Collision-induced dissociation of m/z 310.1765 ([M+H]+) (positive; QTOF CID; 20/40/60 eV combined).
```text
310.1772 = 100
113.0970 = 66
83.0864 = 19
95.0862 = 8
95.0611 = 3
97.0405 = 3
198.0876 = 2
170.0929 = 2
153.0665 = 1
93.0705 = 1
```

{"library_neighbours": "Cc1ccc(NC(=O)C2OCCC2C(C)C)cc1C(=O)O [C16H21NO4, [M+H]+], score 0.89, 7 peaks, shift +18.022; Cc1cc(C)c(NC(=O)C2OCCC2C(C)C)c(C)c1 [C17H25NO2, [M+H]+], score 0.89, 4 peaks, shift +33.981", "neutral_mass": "309.1689", "candidate_formulas": "C15H23N3O4 (+1.2 ppm), C13H25F2N3OS (+1.9 ppm), C12H24FN3O5 (-2.5 ppm), C14H26F2NO2P (+7.4 ppm); 21 CHNOPSFCl formulas within 10 ppm", "formula": "C15H23N3O4", "precursor_ion": "C15H24N3O4+", "fragments": "113.0970 C7H13O+; 95.0862 C7H11+; 95.0611 C5H7N2+; 83.0864 C6H11+", "rdbe": "6", "smiles": "Cc1noc(COC2CN(C(=O)C3OCCC3C(C)C)C2)n1"}
